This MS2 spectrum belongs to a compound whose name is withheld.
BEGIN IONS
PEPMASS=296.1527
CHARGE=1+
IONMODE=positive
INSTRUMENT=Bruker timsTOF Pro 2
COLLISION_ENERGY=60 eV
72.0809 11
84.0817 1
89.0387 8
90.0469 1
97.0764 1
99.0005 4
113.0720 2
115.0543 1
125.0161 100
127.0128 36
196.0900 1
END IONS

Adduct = [M+H]+
Neutral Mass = 295.1451
Precursor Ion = C15H23ClN3O+
Fragments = 125.0161 C7H6Cl+; 89.0387 C7H5+; 72.0809 C4H10N+
Diagnostic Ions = 125.0161 = chlorobenzyl
Formula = C15H22ClN3O
Rdbe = 6
Groups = tertiary amine; urea; benzene ring; aryl chloride
Smiles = NC(=O)N1CCCN(CCCc2ccc(Cl)cc2)CC1
